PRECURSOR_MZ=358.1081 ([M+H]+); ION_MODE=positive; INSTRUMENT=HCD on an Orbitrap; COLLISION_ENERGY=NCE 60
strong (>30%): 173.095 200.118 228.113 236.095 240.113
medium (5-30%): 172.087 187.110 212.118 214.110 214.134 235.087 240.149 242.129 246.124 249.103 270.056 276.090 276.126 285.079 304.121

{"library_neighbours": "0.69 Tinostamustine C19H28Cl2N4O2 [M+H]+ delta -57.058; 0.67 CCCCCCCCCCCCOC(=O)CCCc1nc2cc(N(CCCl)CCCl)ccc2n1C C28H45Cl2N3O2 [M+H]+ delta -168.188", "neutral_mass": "357.1011", "formula": "C16H21Cl2N3O2", "fragments": "270.056 C12H14Cl2N3+; 246.124 C13H16N3O2+; 240.113 C14H14N3O+; 236.095 C12H15ClN3+; 228.113 C13H14N3O+; 212.118 C13H14N3+; 200.118 C12H14N3+; 173.095 C10H11N3+", "class": "Organoheterocyclic compounds > Benzimidazoles", "name": "Bendamustine", "smiles": "Cn1c(CCCC(=O)O)nc2cc(N(CCCl)CCCl)ccc21"}
